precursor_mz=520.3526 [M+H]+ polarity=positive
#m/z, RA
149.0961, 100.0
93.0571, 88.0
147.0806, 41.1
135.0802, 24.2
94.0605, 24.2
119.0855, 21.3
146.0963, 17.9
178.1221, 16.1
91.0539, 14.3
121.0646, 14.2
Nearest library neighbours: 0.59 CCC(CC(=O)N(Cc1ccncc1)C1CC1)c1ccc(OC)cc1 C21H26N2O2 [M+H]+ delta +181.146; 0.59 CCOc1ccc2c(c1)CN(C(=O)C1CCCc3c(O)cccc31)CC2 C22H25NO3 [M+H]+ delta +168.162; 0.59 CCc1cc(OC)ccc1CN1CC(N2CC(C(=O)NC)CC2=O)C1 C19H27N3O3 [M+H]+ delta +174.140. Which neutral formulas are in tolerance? C26H46N7O2P (+0.5 ppm), C32H45N3O3 (-1.5 ppm), C26H50ClF4NO2 (-2.5 ppm), C26H50ClN3O5 (+2.7 ppm), C20H48F2N7O4P (-3.9 ppm); 40 CHNOPSFCl formulas within 5 ppm. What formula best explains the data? C32H45N3O3. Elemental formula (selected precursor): C32H46N3O3+. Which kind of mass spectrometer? Orbitrap ID-X. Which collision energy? NCE 60.
